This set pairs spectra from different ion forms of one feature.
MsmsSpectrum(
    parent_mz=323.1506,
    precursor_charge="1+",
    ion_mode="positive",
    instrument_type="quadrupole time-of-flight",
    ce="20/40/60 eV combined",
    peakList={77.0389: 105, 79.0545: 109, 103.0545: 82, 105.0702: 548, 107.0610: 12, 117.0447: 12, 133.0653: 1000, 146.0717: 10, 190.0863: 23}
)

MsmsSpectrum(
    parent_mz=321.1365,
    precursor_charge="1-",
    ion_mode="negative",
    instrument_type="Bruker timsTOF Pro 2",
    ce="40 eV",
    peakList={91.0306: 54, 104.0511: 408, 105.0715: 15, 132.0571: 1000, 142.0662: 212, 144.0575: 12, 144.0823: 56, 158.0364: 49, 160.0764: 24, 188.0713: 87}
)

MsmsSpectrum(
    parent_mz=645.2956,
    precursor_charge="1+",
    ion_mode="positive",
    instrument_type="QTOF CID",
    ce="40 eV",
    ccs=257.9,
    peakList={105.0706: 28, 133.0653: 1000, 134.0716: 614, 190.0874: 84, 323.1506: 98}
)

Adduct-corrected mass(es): 322.1433 from 323.1506 as [M+H]+, 322.1438 from 321.1365 as [M-H]-, 322.1442 from 645.2956 as [2M+H]+.
1. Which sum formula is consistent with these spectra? C18H18N4O2
2. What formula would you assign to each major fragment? from the [M+H]+ precursor, 133.0653 C9H9O+; 105.0702 C8H9+; 103.0545 C8H7+; 77.0389 C6H5+
3. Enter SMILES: Cc1cccc(C)c1C(=O)NCC(=O)Nc1ccc2c[nH]nc2c1
